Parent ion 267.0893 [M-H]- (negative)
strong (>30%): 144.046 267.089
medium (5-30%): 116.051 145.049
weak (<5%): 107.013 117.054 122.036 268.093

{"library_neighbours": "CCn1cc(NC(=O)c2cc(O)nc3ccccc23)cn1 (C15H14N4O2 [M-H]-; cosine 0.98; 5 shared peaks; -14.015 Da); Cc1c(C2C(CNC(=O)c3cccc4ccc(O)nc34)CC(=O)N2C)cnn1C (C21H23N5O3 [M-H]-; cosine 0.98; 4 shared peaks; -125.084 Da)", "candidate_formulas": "C8H18Cl2N6 (-1.6 ppm), C14H12N4O2 (+2.1 ppm), C13H17ClN2O2 (-4.8 ppm), C10H20O6S (-5.5 ppm), C6H17ClN8S (-7.3 ppm); 21 CHNOPSFCl formulas within 10 ppm", "formula": "C14H12N4O2", "smiles": "Cn1cc(NC(=O)c2cc(O)nc3ccccc23)cn1", "instrument": "Bruker timsTOF Pro 2", "collision_energy": "20/40/60 eV combined", "ccs": "164.1"}
